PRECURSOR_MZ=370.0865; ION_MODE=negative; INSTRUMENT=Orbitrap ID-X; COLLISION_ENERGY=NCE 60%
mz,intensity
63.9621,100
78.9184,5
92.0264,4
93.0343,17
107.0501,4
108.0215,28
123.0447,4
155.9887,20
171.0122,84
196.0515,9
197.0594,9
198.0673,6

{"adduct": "[M-H]-", "neutral_mass": "371.0940", "formula": "C18H17N3O4S", "smiles": "COc1ccc(S(=O)(=O)Nc2cccnc2Nc2ccc(O)cc2)cc1"}
